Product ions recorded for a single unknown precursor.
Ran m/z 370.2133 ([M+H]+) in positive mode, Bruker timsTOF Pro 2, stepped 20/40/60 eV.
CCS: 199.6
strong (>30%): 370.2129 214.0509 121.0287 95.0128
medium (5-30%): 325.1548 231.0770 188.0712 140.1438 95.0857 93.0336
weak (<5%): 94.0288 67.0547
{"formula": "C21H27N3O3", "smiles": "CN(C)CC1(CNC(=O)c2ccc(NC(=O)c3ccco3)cc2)CCCC1", "name": "N-{4-[({1-[(dimethylamino)methyl]cyclopentyl}methyl)carbamoyl]phenyl}furan-2-carboxamide"}
